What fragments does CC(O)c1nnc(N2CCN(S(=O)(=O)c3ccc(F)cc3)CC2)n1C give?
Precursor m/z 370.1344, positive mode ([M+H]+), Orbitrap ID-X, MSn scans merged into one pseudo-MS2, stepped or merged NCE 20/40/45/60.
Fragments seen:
155.0926 (100), 370.1339 (86), 137.0820 (46), 143.0927 (41), 111.0664 (25), 69.0446 (15), 57.0446 (14), 99.0664 (12), 125.0820 (11), 352.1234 (11), 82.0399 (9), 82.0649 (9), 284.0865 (8), 55.0290 (8), 80.0493 (7), 68.0494 (7), 42.0338 (7), 123.0915 (6), 183.1242 (5), 165.1135 (5)
